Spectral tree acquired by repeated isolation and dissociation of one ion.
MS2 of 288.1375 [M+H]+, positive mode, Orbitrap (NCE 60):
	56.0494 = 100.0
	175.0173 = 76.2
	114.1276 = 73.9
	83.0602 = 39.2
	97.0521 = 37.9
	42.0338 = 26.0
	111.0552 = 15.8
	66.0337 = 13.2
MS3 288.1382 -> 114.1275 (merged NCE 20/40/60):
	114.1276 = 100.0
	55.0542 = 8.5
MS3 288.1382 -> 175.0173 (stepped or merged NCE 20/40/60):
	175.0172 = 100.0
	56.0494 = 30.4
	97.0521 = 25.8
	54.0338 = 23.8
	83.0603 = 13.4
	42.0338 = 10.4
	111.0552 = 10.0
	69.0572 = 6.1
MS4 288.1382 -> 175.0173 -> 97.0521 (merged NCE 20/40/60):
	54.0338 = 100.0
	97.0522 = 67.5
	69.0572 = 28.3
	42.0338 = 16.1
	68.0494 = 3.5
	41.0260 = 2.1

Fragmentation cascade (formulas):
C12H22N3O3S+ -(C5H6N2O3S)-> C7H16N+
C12H22N3O3S+ -(C7H15N)-> C5H7N2O3S+ -(NO2S)-> C5H7NO+
Top-ranked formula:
C12H21N3O3S
Any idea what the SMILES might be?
CCC1CCN(S(=O)(=O)NCc2ocnc2C)CC1
Identify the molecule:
4-ethyl-N-[(4-methyl-1,3-oxazol-5-yl)methyl]piperidine-1-sulfonamide
